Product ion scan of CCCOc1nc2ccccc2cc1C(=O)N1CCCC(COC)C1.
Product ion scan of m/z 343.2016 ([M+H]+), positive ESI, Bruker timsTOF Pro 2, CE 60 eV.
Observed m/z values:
above 30% of base peak: 116.0497 128.0500 172.0398. 5-30%: 89.0390 101.0390 144.0449 174.0556. below 5%: 156.0455.
